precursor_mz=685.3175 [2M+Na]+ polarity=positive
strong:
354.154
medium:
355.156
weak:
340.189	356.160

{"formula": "C16H21N5O3", "fragments": "354.154 C16H21N5NaO3+", "instrument": "Bruker timsTOF Pro 2", "collision_energy": "stepped 20/40/60 eV", "ccs": "247.9"}
